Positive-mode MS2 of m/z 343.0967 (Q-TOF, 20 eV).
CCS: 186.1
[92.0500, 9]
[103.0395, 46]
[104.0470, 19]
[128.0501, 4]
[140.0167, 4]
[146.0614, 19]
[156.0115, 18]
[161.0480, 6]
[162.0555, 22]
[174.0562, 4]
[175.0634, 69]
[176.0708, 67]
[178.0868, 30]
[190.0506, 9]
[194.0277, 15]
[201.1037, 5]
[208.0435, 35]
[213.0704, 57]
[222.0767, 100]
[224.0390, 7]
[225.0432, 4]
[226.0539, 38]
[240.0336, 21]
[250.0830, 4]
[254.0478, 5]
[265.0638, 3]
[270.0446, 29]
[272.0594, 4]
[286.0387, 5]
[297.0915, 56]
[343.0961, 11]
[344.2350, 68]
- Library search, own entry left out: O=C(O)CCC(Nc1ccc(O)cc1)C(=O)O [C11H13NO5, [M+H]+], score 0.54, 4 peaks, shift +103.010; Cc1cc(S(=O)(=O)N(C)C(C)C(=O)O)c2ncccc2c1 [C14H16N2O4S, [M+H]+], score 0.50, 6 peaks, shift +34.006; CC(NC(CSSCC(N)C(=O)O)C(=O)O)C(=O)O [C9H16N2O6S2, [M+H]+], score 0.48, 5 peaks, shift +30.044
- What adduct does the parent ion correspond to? [M+H]+
- What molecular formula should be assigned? C14H18N2O6S
- Fragment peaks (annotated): 222.0767 C11H12NO4+; 176.0708 C10H10NO2+; 175.0634 C10H9NO2+
- SMILES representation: COC(C)(C(=O)O)C(=O)Nc1cccc(S(=O)(=O)NC2CC2)c1
